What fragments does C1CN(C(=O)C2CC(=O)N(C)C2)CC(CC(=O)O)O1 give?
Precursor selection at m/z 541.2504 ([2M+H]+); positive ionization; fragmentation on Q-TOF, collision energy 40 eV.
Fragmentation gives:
128.072 13 C6H10NO2+
211.108 10 C10H15N2O3+
228.087 38 C10H14NO5+
253.119 33 C12H17N2O4+
271.130 100 C12H19N2O5+
Ion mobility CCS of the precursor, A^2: 219.0
